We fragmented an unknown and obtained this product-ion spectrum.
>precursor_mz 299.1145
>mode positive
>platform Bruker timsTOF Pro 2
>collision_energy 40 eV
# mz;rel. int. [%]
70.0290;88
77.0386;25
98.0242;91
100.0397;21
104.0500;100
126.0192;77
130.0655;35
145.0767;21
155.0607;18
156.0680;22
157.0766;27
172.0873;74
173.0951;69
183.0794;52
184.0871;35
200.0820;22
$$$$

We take [M+H]+, so the intact neutral weighs 299.1145 - 1.0073 = 298.1072 Da.
Accurate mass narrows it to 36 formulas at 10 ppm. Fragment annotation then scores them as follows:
C12H15FN4O4 -1.7 ppm, 84%
C15H14N4O3 +2.1 ppm, 97%
C9H15N8O2P +5.6 ppm, 87%
C12H18N4O3S -9.2 ppm, 86%
Going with C15H14N4O3 here - most fragments fit it, +2.1 ppm off, RDBE 11.
Here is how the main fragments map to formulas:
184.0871 C11H10N3+, loss of C4H5NO3
172.0873 C10H10N3+, loss of C5H5NO3
126.0192 C5H4NO3+, loss of C10H11N3
98.0242 C4H4NO2+, loss of C11H11N3O
70.0290 C3H4NO+, loss of C12H11N3O2
Annotation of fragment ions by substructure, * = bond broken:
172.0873 *Nc1cn(-c2ccccc2)nc1C
126.0192 *C(=O)c1cc(OC)no1
98.0242 *c1cc(OC)no1
70.0290 *c1cc(*)on1
Note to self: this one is COc1cc(C(=O)Nc2cn(-c3ccccc3)nc2C)on1, C15H14N4O3.
